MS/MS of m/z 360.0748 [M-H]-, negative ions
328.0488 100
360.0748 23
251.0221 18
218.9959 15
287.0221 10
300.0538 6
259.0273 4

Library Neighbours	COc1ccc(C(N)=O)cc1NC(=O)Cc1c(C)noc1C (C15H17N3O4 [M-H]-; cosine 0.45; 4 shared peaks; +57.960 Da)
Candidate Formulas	C12H16ClF4N3O3 (+1.2 ppm), C10H13ClFN9O3 (+1.9 ppm), C17H16ClN3O4 (-2.4 ppm); 54 CHNOPSFCl formulas within 5 ppm
Formula	C17H16ClN3O4
Neutral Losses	CH4O (methanol) to 328.0488
Rdbe	11
Smiles	COC(=O)c1c(NCc2c(C)noc2C)c2cccc(Cl)c2[nH]c1=O
Instrument	Orbitrap ID-X
Collision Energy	NCE 20%
